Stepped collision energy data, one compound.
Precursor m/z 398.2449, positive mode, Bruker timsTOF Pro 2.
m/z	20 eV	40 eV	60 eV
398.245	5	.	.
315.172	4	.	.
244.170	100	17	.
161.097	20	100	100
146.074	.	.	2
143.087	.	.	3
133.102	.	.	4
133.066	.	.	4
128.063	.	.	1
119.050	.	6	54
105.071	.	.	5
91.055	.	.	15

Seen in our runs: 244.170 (C16H22NO+) tops the low-energy scan, 161.097 (C11H13O+) tops the high-energy scan.
Q: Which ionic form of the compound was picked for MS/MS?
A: [M+H]+
Q: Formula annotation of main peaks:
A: 244.170 C16H22NO+, 161.097 C11H13O+, 119.050 C8H7O+, 91.055 C7H7+
Q: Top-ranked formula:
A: C23H31N3O3
Q: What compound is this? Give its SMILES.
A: CC1(C)Cc2cccc(CN3CCCCC3c3nnc(C4CCOCC4)o3)c2O1
Q: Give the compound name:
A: 1-[(2,2-dimethyl-2,3-dihydro-1-benzofuran-7-yl)methyl]-2-[5-(oxan-4-yl)-1,3,4-oxadiazol-2-yl]piperidine
